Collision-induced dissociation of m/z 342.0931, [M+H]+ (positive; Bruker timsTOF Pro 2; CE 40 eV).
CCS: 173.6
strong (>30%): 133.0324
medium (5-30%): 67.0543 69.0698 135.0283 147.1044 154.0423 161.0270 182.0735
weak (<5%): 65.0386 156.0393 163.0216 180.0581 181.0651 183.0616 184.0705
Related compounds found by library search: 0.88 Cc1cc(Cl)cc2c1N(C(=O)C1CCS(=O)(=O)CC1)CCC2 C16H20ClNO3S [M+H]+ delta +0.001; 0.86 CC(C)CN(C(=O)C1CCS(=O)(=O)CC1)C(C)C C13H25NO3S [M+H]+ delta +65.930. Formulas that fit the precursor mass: C13H15N3O8 (-0.3 ppm), C16H20ClNO3S (+1.7 ppm), C14H19N3O3S2 (-2.8 ppm), C17H15N3O3S (+7.1 ppm); 84 CHNOPSFCl formulas within 10 ppm. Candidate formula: C16H20ClNO3S. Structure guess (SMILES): Cc1ccc(Cl)c2c1N(C(=O)C1CCS(=O)(=O)CC1)CCC2.
